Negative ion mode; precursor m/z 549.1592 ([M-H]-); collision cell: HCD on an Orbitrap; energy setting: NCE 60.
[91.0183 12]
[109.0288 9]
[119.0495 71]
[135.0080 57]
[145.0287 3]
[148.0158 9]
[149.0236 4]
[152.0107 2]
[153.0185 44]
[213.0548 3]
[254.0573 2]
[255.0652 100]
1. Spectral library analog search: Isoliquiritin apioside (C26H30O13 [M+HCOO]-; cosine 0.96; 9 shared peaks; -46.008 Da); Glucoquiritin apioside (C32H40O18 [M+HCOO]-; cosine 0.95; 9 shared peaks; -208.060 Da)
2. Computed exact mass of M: 550.1686
3. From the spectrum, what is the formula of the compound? C26H30O13
4. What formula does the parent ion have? C26H29O13-
5. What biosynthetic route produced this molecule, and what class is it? Shikimates and Phenylpropanoids / Flavonoids / Chalcones
6. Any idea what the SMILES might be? c1c(OC2OC(CO)C(O)C(O)C2OC2OCC(O)(CO)C2O)ccc(C(=O)C=Cc2ccc(O)cc2)c1O
7. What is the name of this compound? Licraside
8. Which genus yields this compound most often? Glycyrrhiza
